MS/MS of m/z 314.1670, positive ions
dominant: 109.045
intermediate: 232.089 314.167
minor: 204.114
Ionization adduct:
[M+H]+
Molecular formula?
C18H20FN3O
Report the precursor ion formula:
C18H21FN3O+
Q: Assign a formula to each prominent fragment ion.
232.089 C12H11FN3O+, 109.045 C7H6F+
Precursor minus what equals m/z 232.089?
C6H10
SMILES:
Fc1ccccc1CN(C(=O)c1cnccn1)C1CCCCC1
Instrument:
Bruker timsTOF Pro 2
Collision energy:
20 eV
Collision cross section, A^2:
168.2
